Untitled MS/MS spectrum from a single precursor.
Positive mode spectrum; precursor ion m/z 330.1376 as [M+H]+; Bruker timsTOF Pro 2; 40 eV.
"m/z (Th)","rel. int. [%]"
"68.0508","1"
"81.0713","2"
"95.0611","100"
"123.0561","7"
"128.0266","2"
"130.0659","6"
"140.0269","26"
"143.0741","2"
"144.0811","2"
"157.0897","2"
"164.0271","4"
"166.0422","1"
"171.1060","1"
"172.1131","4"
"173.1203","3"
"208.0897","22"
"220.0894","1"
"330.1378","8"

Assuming [M+H]+, subtracting the adduct gives 330.1376 - 1.0073 = 329.1303 Da for the neutral.
Formula: C18H20ClN3O, +2.5 ppm, RDBE 10 (one of 45 candidates at 10 ppm).
Fragment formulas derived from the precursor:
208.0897 C12H15ClN+, loss of C6H6N2O
173.1203 C12H15N+, loss of C6H6ClN2O
172.1131 C12H14N+, loss of C6H7ClN2O
164.0271 C9H7ClN+, loss of C9H14N2O
140.0269 C7H7ClN+, loss of C11H14N2O
130.0659 C9H8N+, loss of C9H13ClN2O
123.0561 C6H7N2O+, loss of C12H14ClN
95.0611 C5H7N2+, loss of C13H14ClNO
Parts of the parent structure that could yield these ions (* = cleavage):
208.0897 *N1CC2(CCCC2)c2cccc(Cl)c21
173.1203 *c1cccc2c1N(*)CC21CCCC1
172.1131 *c1cccc2c1N(*)CC21CCCC1
123.0561 *C(=O)Cc1cnn(C)c1
The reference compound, Cn1cc(CC(=O)N2CC3(CCCC3)c3cccc(Cl)c32)cn1, has the formula C18H20ClN3O.
